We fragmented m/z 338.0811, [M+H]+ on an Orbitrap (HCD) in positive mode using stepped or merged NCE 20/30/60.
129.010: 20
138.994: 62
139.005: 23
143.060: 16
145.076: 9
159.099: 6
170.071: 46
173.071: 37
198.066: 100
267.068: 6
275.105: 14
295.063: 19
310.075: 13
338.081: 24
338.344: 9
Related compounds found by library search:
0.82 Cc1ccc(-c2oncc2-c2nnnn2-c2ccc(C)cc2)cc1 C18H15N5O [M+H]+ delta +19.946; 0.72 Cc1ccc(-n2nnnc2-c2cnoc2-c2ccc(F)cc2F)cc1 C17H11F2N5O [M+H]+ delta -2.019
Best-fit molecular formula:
C17H12ClN5O
Fragment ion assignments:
138.994 C7H4ClO+
Functional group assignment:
ketone, nitrile, benzene ring, aryl chloride
Please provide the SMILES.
n1(-c2ccc(C)cc2)nnnc1C(C#N)C(=O)c1cccc(Cl)c1
